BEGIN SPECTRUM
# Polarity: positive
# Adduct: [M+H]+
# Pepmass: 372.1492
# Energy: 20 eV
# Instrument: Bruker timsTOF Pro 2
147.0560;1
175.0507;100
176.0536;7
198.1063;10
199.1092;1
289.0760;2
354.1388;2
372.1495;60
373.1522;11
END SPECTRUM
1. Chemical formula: C18H21N5O2S
2. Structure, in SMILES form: Cc1csc(NC2CCN(C(=O)c3ccc4[nH]c(=O)n(C)c4c3)CC2)n1
